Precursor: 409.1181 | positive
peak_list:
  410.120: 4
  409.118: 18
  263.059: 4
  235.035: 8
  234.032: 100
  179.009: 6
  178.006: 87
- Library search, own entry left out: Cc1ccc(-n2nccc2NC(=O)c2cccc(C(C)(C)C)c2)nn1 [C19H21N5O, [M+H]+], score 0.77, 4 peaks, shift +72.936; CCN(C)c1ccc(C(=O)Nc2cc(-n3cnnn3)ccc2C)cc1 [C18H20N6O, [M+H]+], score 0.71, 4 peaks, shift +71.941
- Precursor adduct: [M+H]+
- So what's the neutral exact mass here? 408.1102
- Which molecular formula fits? C20H17ClN6O2
- Annotated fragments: 263.059 C13H12ClN2O2+; 234.032 C12H9ClNO2+; 178.006 C9H5ClNO+
- IHD? 15
- Anyone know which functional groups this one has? amide; benzene ring; aryl chloride
- Molecular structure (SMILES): CCc1onc(-c2ccccc2Cl)c1C(=O)NCc1nnnn1-c1ccccc1
- Which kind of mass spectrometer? Bruker timsTOF Pro 2
- Energy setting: 20 eV
- Collision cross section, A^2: 191.1
